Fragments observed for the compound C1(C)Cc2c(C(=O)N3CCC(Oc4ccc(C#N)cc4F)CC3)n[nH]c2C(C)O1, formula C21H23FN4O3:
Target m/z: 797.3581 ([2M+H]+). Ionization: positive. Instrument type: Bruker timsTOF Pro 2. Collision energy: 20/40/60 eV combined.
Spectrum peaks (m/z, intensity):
399.183 = 100 (C21H24FN4O3+), 179.082 = 30, 262.155 = 3 (C14H20N3O2+)
CCS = 289.6
